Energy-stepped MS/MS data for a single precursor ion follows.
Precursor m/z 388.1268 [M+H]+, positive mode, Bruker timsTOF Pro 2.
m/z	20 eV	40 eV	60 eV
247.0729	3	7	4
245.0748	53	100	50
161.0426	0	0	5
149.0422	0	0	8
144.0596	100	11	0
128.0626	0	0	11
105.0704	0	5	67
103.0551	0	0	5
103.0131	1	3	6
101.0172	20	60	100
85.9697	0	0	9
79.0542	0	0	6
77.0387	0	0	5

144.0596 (C5H10N3S+) is most intense at low collision energy but is overtaken by 101.0172 (C3H5N2S+) at high collision energy.
Question: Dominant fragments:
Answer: 245.0748 C13H13N2OS+; 144.0596 C5H10N3S+; 105.0704 C8H9+; 101.0172 C3H5N2S+
Question: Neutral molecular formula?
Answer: C18H21N5OS2
Question: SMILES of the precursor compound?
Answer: Cc1cccc(Cc2sc(NC(=O)N(C)Cc3nnc(C)s3)nc2C)c1
